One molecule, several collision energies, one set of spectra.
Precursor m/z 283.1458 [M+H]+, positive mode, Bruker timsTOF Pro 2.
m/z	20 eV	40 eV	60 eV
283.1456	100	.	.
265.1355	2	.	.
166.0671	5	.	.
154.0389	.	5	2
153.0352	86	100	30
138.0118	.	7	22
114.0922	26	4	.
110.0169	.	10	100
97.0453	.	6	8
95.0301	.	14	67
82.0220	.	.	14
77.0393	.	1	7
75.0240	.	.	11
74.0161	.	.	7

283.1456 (C14H20FN2O3+) rules the low-energy spectrum, and 110.0169 (C6H3FO+) rules the high-energy one.
{"fragments": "153.0352 C8H6FO2+; 138.0118 C7H3FO2+; 114.0922 C6H12NO+; 110.0169 C6H3FO+; 95.0301 C6H4F+; 82.0220 C5H3F+", "formula": "C14H19FN2O3", "smiles": "O1CCN(C)CC1CNC(=O)c1cc(F)ccc1OC"}
